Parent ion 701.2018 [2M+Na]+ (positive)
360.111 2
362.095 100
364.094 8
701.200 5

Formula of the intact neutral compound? C15H18FN3O3S
MS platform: Bruker timsTOF Pro 2
Energy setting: 20 eV
Collision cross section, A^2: 254.5
